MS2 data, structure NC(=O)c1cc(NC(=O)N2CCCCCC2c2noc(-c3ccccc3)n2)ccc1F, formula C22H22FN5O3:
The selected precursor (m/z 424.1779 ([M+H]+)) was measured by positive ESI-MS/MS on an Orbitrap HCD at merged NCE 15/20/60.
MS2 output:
strong (>30%): 105.033 270.124 98.096 244.145
medium (5-30%): 95.049 278.130 81.070
weak (<5%): 77.038
